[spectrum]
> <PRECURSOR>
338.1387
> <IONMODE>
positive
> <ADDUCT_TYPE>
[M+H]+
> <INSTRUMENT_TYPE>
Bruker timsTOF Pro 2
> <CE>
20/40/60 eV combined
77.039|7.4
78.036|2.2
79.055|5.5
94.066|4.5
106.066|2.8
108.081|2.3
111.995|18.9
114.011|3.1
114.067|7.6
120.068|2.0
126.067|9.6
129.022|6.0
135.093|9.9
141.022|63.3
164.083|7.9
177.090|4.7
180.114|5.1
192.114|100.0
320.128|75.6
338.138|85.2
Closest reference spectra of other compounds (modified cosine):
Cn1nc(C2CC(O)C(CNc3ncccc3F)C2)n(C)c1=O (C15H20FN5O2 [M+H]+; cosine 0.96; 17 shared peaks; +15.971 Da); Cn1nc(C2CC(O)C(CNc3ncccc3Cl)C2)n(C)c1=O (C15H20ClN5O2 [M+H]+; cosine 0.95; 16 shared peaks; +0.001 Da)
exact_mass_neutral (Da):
337.1306
What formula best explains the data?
C15H20ClN5O2
Major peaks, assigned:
320.128 C15H19ClN5O+; 141.022 C6H6ClN2+; 135.093 C8H11N2+; 126.067 C5H8N3O+; 111.995 C5H3ClN+
Parent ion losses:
H2O (water) to 320.128
Structure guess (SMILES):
n1cc(Cl)ccc1NCC1CC(c2nn(C)c(=O)n2C)CC1O
